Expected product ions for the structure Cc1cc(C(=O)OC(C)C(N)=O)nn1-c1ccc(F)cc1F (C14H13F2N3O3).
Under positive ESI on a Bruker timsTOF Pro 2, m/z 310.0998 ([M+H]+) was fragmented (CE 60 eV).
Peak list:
strong, over 30%: 178.0343
medium, 5 to 30%: 125.0206 / 126.0317 / 146.0411 / 151.0239 / 152.0315 / 154.0451 / 158.0283 / 166.0471 / 173.0515 / 191.0425 / 221.0534
